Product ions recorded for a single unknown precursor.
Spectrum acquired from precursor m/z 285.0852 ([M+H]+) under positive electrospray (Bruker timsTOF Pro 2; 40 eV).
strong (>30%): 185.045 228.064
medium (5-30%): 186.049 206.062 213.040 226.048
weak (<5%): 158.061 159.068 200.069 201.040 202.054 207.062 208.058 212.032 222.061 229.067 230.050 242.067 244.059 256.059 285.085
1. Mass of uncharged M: 284.0773
2. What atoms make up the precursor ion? C13H12F3N2O2+
3. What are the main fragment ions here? 256.059 C12H9F3NO2+, 242.067 C11H9F3N2O+, 228.064 C11H9F3NO+, 226.048 C11H7F3NO+, 213.040 C10H6F3NO+, 185.045 C9H6F3N+
4. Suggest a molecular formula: C13H11F3N2O2
5. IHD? 8
6. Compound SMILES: CNC(=O)c1cnc2ccc(OC)cc2c1C(F)(F)F
7. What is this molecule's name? 6-methoxy-N-methyl-4-(trifluoromethyl)quinoline-3-carboxamide
